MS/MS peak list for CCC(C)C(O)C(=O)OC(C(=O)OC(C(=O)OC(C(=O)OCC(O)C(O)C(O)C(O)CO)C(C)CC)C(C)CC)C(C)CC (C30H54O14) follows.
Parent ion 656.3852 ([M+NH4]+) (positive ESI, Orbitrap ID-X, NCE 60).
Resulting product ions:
* 45.0335 | 8 C2H5O+
* 69.0333 | 23 C4H5O+
* 69.0696 | 77 C5H9+
* 81.0332 | 5 C5H5O+
* 83.0488 | 7 C5H7O+
* 85.0281 | 7 C4H5O2+
* 87.0802 | 100 C5H11O+
* 99.0439 | 4 C5H7O2+
* 111.0439 | 9 C6H7O2+
* 129.0544 | 10 C6H9O3+
* 147.0650 | 8 C6H11O4+
* 165.0757 | 8 C6H13O5+
